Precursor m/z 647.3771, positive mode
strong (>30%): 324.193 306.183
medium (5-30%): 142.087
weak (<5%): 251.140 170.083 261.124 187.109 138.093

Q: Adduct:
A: [2M+H]+
Q: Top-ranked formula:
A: C16H25N3O4
Q: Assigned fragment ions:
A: 324.193 C16H26N3O4+, 306.183 C16H24N3O3+, 142.087 C7H12NO2+
Q: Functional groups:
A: amide, lactam
Q: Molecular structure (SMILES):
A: CN(C)C(=O)C1CCC(C(=O)NC2CCC(=O)NC23CCC3)O1
Q: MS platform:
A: Bruker timsTOF Pro 2
Q: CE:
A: 40 eV
Q: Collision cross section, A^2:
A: 237.8
